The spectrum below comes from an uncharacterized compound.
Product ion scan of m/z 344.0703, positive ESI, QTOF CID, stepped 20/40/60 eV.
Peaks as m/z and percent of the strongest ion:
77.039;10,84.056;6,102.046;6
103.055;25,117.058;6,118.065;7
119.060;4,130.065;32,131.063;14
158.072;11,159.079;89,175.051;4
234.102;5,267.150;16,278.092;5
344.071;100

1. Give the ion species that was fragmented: [M+H]+
2. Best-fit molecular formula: C16H13N3O4S
3. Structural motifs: carboxylic acid; aniline nitrogen; sulfonamide; benzene ring; pyrazole
4. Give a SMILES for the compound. c1c(-c2ccccc2)n[nH]c1NS(=O)(=O)c1ccc(C(=O)O)cc1
